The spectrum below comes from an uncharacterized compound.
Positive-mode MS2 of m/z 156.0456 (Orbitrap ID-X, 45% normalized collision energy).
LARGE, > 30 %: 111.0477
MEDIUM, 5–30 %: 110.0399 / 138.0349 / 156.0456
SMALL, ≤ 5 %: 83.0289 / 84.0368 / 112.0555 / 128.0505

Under [M+H]+, neutral M equals 156.0456 - 1.0073 = 155.0383 Da.
A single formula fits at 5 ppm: C7H6FNO2 (+0.4 ppm; RDBE 5).
Breaking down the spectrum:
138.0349 C7H5FNO+, loss of water (H2O)
128.0505 C6H7FNO+, loss of carbon monoxide (CO)
112.0555 C6H7FN+, loss of carbon dioxide (CO2)
111.0477 C6H6FN+, loss of CHO2
110.0399 C6H5FN+, loss of formic acid (or H2O + CO) (CH2O2)
Suggested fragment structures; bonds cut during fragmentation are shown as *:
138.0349 *C(=O)Cc1cncc(F)c1
112.0555 *Cc1cncc(F)c1
111.0477 *Cc1cncc(F)c1
110.0399 *Cc1cncc(F)c1
Assigned: 2-(5-Fluoropyridin-3-yl)acetic acid / C7H6FNO2 / O=C(O)Cc1cncc(F)c1
